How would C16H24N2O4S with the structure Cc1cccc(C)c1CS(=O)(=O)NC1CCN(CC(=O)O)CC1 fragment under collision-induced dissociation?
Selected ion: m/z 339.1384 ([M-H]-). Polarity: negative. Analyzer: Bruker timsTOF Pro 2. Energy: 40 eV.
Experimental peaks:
# Intense (>30%)
157.0987 [C7H13N2O2-]
# Moderate (5-30%)
63.9629 [O2S-], 79.9814 [H2NO2S-], 111.0928 [C6H11N2-], 161.0396, 176.0627 [C6H12N2O2S-], 177.0701 [C6H13N2O2S-]
# Faint (<5%)
175.0539 [C6H11N2O2S-]
